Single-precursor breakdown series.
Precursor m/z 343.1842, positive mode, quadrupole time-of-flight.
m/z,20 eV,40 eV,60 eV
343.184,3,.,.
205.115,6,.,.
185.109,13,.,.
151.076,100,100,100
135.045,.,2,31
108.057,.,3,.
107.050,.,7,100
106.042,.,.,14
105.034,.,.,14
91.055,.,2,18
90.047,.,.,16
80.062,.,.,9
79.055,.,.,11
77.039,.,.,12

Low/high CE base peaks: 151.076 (C9H11O2+) / 107.050 (C7H7O+).
Adduct: [M+H]+
Identify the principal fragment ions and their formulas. 185.109 C9H14FN2O+; 151.076 C9H11O2+; 135.045 C8H7O2+; 107.050 C7H7O+; 106.042 C7H6O+; 91.055 C7H7+; 79.055 C6H7+
Formula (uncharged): C17H24F2N2O3
Identify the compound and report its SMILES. COc1ccc(CNC(=O)NCC2CCC(F)(F)CC2)cc1OC
